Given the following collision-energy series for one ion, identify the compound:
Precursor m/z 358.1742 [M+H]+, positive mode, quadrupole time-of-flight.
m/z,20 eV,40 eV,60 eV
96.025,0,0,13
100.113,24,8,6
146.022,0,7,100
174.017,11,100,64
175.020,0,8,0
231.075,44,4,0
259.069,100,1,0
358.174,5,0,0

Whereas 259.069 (C11H10F3N2O2+) is the most intense fragment under gentle conditions, 146.022 (C6H3F3N+) prevails under harsh ones.
Q: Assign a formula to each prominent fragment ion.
259.069 C11H10F3N2O2+, 231.075 C10H10F3N2O+, 174.017 C7H3F3NO+, 146.022 C6H3F3N+, 100.113 C6H14N+
Which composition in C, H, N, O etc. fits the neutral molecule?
C17H22F3N3O2
Proposed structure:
CCN(CC(=O)N1CCCCCC1)C(=O)c1cccnc1C(F)(F)F
